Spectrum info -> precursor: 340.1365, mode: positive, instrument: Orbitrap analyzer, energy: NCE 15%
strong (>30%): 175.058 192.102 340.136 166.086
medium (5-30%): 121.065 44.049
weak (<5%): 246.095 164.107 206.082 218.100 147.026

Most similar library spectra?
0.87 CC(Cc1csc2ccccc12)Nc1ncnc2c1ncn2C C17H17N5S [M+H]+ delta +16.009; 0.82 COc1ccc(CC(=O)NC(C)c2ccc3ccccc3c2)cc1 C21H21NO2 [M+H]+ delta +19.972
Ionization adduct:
[M+H]+
Candidate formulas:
C20H21NO2S (-0.2 ppm), C11H23FN5O2PS (-0.6 ppm), C10H19F2N7O2S (+1.0 ppm); 25 CHNOPSFCl formulas within 5 ppm
Neutral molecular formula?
C20H21NO2S
Annotate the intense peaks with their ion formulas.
192.102 C11H14NO2+, 175.058 C11H11S+, 166.086 C9H12NO2+
Proposed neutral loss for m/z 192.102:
C9H8S
Annotated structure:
CC(Cc1csc2ccccc12)NC(=O)C(C)Oc1ccccc1
